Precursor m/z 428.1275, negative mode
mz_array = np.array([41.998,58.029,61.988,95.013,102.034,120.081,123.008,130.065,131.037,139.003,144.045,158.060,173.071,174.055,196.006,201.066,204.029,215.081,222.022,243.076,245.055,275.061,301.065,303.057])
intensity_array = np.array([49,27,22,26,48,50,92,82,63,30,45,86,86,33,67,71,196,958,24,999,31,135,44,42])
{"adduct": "[M-H]-", "formula": "C21H23N3O5S", "diagnostic_ions": "41.998 = cyanate", "smiles": "COc1ccc(-c2c(C)noc2NC(C)=O)cc1S(=O)(=O)N(C)c1ccc(C)cc1", "name": "N-(4-{4-METHOXY-3-[METHYL(4-METHYLPHENYL)SULFAMOYL]PHENYL}-3-METHYL-1,2-OXAZOL-5-YL)ACETAMIDE", "instrument": "Orbitrap ID-X", "collision_energy": "45% (normalized)"}
